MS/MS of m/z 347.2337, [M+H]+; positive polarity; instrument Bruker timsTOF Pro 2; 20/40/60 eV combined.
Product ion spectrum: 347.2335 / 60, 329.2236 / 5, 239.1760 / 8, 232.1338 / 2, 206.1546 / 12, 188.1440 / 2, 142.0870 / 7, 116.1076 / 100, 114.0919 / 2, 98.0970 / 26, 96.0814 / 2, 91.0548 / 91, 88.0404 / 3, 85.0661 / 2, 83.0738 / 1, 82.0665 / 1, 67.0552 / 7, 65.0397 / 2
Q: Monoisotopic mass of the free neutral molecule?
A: 346.2256
Q: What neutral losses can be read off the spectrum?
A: H2O (water) to 329.2236
Q: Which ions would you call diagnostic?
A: 91.0548 = benzyl/tropylium
Q: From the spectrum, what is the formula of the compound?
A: C20H30N2O3
Q: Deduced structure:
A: CN(CC1CC(O)C1)C(=O)NC1CC(OCc2ccccc2)C1(C)C
Q: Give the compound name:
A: 1-[3-(benzyloxy)-2,2-dimethylcyclobutyl]-3-[(3-hydroxycyclobutyl)methyl]-3-methylurea
